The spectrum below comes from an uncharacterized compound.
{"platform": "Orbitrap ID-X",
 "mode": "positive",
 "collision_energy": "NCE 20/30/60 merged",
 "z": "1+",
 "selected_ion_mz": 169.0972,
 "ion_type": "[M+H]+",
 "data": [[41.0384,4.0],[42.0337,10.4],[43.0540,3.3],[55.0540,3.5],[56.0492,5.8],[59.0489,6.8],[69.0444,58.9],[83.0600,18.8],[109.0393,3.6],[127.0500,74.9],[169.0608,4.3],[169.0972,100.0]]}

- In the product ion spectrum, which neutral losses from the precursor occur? C3H6 (propene) to 127.0500
- Formula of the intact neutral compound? C8H12N2O2
- Structure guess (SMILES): CC(C)C(C(=O)O)n1ccnc1
